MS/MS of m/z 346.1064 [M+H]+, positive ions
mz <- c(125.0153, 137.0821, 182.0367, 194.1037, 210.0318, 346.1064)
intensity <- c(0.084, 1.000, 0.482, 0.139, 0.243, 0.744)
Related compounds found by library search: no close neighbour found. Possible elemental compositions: C16H16ClN5O2 (-0.4 ppm), C22H16FNS (+1.1 ppm), C12H17FN5O4P (-3.2 ppm), C11H16ClF4N5O (+3.4 ppm); 39 CHNOPSFCl formulas within 5 ppm. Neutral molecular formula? C16H16ClN5O2. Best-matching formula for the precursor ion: C16H17ClN5O2+. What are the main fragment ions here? 194.1037 C8H12N5O+; 182.0367 C9H9ClNO+; 137.0821 C6H9N4+; 125.0153 C7H6Cl+. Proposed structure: CCn1cc(-c2noc(CNC(=O)Cc3ccccc3Cl)n2)cn1. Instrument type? Orbitrap ID-X. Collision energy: 20% (normalized).
